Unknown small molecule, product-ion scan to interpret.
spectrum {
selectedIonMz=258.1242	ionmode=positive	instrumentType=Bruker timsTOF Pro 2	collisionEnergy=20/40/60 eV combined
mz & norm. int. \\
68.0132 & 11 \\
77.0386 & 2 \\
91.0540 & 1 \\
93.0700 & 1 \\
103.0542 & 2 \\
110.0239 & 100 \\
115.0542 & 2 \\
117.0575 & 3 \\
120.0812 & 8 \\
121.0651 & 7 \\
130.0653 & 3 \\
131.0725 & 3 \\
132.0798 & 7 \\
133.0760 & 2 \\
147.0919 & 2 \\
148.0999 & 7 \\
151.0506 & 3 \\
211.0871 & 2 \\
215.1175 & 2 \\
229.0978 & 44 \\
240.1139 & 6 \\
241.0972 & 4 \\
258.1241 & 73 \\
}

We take [M+H]+, so the intact neutral weighs 258.1242 - 1.0073 = 257.1169 Da.
Note: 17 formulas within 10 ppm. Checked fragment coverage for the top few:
C6H17ClFN7O +0.8 ppm, 85%
C14H15N3O2 +1.9 ppm, 96%
C11H16FN3O3 -2.5 ppm, 70%
C12H20NO3P -4.5 ppm, 61%
Note: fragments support C14H15N3O2 best. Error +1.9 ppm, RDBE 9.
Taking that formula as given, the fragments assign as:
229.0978 C13H13N2O2+, loss of CH3N
132.0798 C9H10N+, loss of C5H6N2O2
120.0812 C8H10N+, loss of C6H6N2O2
110.0239 C5H4NO2+, loss of C9H12N2
68.0132 C3H2NO+, loss of C11H14N2O
Conclusion: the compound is Cc1ocnc1C(=O)Nc1ccc2c(c1)CNCC2, formula C14H15N3O2.
